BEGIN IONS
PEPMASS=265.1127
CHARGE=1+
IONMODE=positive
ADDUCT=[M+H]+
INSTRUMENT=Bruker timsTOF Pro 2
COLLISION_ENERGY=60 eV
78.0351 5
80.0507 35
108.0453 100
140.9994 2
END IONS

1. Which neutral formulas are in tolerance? C13H22Cl2O (+2.5 ppm), C12H16N4OS (+3.6 ppm), C8H16N4O6 (-5.9 ppm), C9H14F2N4O3 (+7.7 ppm); 20 CHNOPSFCl formulas within 10 ppm
2. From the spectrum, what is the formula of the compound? C12H16N4OS
3. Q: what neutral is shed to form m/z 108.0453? C6H11N3S
4. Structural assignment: CC(C)Cc1nnc(NC(=O)c2cccn2C)s1
